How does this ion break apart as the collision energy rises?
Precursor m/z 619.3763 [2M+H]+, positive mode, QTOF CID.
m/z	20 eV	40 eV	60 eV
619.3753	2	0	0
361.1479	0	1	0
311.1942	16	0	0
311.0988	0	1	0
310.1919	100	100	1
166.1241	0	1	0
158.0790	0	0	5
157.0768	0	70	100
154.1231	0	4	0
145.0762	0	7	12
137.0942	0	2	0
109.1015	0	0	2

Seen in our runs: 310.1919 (C19H24N3O+) tops the low-energy scan, 157.0768 (C10H9N2+) tops the high-energy scan.
- Note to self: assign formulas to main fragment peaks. 310.1919 C19H24N3O+, 157.0768 C10H9N2+, 145.0762 C9H9N2+
- Which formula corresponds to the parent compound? C19H23N3O
- Top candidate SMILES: O=C(NCc1ccc(-c2c[nH]cn2)cc1)C1CCC2(CC1)CC2
